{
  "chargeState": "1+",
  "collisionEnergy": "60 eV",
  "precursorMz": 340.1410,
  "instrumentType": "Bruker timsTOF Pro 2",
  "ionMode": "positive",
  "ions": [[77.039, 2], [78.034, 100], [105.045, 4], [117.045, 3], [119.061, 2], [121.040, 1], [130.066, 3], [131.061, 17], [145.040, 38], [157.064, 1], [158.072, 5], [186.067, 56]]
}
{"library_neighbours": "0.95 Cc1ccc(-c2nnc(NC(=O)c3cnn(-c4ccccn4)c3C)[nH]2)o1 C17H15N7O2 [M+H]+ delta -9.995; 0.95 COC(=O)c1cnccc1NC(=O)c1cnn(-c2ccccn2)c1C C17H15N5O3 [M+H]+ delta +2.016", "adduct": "[M+H]+", "candidate_formulas": "C17H17N5O3 (+1.7 ppm), C11H19F2N5O5 (-5.0 ppm), C10H22FN7OS2 (+7.7 ppm), C14H21N5O3S (-8.2 ppm), C10H22N5O6P (+8.7 ppm); 48 CHNOPSFCl formulas within 10 ppm", "formula": "C17H17N5O3", "fragments": "186.067 C10H8N3O+, 158.072 C9H8N3+, 105.045 C6H5N2+, 78.034 C5H4N+", "smiles": "COC(=O)c1[nH]c(C)cc1NC(=O)c1cnn(-c2ccccn2)c1C"}
